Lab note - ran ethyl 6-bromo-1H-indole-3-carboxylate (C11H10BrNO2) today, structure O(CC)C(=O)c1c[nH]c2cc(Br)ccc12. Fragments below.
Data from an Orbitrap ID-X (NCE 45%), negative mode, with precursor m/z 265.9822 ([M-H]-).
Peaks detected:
193.9602:100[C8H5BrN-] 78.9183:44[Br-] 237.9499:22[C9H5BrNO2-] 265.9812:13[C11H9BrNO2-] 192.9524:7[C8H4BrN-] 219.9394:5[C9H3BrNO-]
